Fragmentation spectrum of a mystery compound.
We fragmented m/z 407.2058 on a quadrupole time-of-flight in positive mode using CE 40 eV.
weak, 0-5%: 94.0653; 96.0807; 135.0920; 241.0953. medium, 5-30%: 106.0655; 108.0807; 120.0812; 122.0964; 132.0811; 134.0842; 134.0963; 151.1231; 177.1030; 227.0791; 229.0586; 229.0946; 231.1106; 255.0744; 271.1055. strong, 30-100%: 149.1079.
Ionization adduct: [M+H]+
Parent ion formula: C21H26F3N4O+
Fragmentation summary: 271.1055 C13H14F3N2O+, 231.1106 C11H14F3N2+, 229.0946 C11H12F3N2+, 177.1030 C10H13N2O+, 151.1231 C9H15N2+, 149.1079 C9H13N2+, 132.0811 C9H10N+, 120.0812 C8H10N+
What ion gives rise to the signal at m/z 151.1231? C9H15N2+
Neutral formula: C21H25F3N4O
Translate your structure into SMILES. CC1c2cccn2CCN1CC(=O)Nc1cc(C(F)(F)F)ccc1N1CCCC1
